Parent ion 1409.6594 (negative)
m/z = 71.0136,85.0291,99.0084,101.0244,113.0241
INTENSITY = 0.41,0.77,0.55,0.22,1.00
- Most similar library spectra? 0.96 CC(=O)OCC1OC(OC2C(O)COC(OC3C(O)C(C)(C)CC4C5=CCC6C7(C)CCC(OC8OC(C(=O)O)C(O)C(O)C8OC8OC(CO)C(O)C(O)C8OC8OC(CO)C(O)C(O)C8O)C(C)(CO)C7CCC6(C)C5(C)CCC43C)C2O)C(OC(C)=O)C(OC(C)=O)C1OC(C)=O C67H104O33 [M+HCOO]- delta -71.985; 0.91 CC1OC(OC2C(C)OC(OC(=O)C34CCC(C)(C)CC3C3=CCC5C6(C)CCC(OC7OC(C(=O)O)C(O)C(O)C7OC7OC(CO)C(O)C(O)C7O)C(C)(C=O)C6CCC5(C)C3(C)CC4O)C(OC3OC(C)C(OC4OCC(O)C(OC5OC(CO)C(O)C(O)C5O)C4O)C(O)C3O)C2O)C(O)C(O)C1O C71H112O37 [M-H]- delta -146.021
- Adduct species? [M-H]-
- So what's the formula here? C66H106O32
- Determine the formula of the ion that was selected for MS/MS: C66H105O32-
- Do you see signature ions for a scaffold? 113.0241 = hexuronic-acid or hexose ring fragment
- Chemical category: Terpene glycosides
- Predicted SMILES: CC1OC(OC2C(C)OC(OC3C(OC(=O)C45CCC(C)(C)CC4C4=CCC6C7(C)CCC(OC8OC(C(=O)O)C(O)C(O)C8OC8OC(CO)C(O)C(OC9OC(C)C(O)C(O)C9O)C8O)C(C)(CO)C7CCC6(C)C4(C)CC5)OC(CO)C(O)C3O)C(O)C2O)C(O)C(O)C1O
- Instrument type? Orbitrap ID-X
- Collision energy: stepped or merged NCE 20/45/60
